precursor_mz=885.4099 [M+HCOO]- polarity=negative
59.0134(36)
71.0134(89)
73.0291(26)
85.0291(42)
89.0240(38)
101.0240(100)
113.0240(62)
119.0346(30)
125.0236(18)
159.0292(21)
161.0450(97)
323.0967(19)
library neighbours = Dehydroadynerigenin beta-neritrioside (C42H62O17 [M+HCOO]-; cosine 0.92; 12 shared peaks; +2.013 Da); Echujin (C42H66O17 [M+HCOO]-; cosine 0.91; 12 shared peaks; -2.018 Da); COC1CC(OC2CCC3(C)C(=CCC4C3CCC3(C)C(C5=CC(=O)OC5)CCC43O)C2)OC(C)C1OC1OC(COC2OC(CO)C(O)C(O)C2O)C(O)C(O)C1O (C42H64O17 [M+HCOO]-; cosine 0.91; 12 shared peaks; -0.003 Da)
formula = C42H64O17
fragments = 161.0450 C6H9O5-; 113.0240 C5H5O3-; 101.0240 C4H5O3-; 85.0291 C4H5O2-; 71.0134 C3H3O2-
diagnostic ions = 113.0240 = hexuronic-acid or hexose ring fragment; 59.0134 = acetate or sugar cross-ring ion
rdbe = 11
class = Carbohydrates and carbohydrate conjugates
np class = Terpenoids; Steroids; Cardenolides
smiles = C1CC23CCC4CC(OC5CC(OC)C(OC6OC(COC7OC(CO)C(O)C(O)C7O)C(O)C(O)C6O)C(C)O5)CCC4(C)C2CCC(C)(C3=O)C1C1=CC(=O)OC1
main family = Apocynaceae
instrument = Orbitrap ID-X
collision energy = merged NCE 20/30/60
